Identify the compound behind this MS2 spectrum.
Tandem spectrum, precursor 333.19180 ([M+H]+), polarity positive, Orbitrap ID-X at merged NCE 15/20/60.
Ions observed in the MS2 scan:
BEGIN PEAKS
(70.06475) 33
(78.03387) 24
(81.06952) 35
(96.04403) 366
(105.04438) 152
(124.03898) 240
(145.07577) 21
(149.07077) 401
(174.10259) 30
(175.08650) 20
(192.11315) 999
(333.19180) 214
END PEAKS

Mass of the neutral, [M+H]+ basis: 333.19180 - 1.0073 = 332.1845 Da
Tolerance 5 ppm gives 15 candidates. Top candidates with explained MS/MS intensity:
C17H24N4O3 -1.0 ppm, 100%
C11H25N8O2P +2.2 ppm, 97%
C10H21FN10O2 +3.7 ppm, 97%
best_formula=C17H24N4O3 ppm_error=-1.0 rdbe=8
Explaining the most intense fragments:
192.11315 C10H14N3O+, loss of C7H11NO2
149.07077 C8H9N2O+, loss of C9H16N2O2
124.03898 C6H6NO2+, loss of C11H19N3O
105.04438 C6H5N2+, loss of C11H20N2O3
96.04403 C5H6NO+, loss of C12H19N3O2
81.06952 C6H9+, loss of C11H16N4O3
70.06475 C4H8N+, loss of C13H17N3O3
Interpreted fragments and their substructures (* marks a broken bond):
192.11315 *N1CCN(C(=O)c2ccccn2)CC1
81.06952 *C1CCC(*)CC1
Spectrum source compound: C(=O)(NC1CCC(O)CC1)N1CCN(C(=O)c2ccccn2)CC1, C17H24N4O3.
